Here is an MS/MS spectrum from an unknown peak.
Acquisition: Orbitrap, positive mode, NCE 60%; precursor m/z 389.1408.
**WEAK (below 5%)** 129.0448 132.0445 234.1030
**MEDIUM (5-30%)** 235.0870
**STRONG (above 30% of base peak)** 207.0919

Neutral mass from [M+H]+: 389.1408 - 1.0073 = 388.1335 Da.
Filtering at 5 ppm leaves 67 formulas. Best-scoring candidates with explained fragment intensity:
C22H17FN4O2 -0.1 ppm, 100%
C12H15F3N10O2 +1.0 ppm, 100%
C23H21N2O2P -1.4 ppm, 100%
C24H21ClN2O -1.8 ppm, 100%
C25H16N4O +2.9 ppm, 100%
Although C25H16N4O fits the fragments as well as C22H17FN4O2 does, the formula is C22H17FN4O2 (-0.1 ppm, RDBE 16).
Can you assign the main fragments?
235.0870 C15H11N2O+, loss of C7H7FN2O
207.0919 C14H11N2+, loss of C8H7FN2O2
132.0445 C8H6NO+, loss of C14H12FN3O
Result: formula C22H17FN4O2, SMILES O=C(Nc1ccccc1F)NC1N=C(c2ccccc2)c2ccccc2NC1=O
Isomeric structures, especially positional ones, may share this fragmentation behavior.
